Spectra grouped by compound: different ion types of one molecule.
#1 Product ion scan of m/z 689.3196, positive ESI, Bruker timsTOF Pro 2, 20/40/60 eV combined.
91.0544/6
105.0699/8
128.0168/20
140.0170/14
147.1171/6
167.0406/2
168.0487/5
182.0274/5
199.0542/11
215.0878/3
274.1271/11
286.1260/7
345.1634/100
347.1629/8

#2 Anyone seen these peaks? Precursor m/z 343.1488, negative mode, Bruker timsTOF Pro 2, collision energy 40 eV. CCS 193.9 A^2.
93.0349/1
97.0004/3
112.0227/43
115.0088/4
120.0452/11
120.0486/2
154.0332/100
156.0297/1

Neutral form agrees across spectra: 344.1562 from 689.3196 as [2M+H]+; 344.1561 from 343.1488 as [M-H]-.
Formula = C19H24N2O2S
Fragments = from the [M-H]- precursor, 154.0332 C7H8NOS-, 112.0227 C5H6NS-
Smiles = CC(=O)NCc1ccc(C(=O)NC(C)C(C)(C)c2ccccc2)s1
